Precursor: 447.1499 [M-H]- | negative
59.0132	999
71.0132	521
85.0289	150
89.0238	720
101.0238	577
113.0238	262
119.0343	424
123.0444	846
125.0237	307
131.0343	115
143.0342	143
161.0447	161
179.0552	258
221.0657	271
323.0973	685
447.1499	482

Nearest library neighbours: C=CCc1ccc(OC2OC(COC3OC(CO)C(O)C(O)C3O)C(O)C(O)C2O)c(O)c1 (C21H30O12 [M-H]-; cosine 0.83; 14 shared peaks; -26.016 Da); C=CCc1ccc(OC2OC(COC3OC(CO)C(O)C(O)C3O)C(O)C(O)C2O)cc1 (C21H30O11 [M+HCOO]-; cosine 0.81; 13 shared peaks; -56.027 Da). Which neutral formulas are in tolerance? C32H20N2O (-0.9 ppm), C19H28O12 (-2.0 ppm), C13H27ClF2N8O3S (-2.6 ppm), C18H35Cl2FN2OS2 (+4.4 ppm), C13H26F2N6O7S (+4.5 ppm); 123 CHNOPSFCl formulas within 5 ppm. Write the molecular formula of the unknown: C19H28O12. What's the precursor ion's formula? C19H27O12-. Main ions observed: 123.0444 C7H7O2-, 89.0238 C3H5O3-, 59.0132 C2H3O2-. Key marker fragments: 113.0238 = hexuronic-acid or hexose ring fragment, 59.0132 = acetate or sugar cross-ring ion. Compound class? Organic oxygen compounds > Organooxygen compounds. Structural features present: phenol, alcohol, glycoside, benzene ring. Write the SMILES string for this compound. Cc1cc(O)cc(OC2OC(COC3OC(CO)C(O)C(O)C3O)C(O)C(O)C2O)c1. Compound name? Orcinol gentiobioside. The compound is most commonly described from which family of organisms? Hypoxidaceae. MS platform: Orbitrap ID-X. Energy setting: stepped or merged NCE 20/30/60.
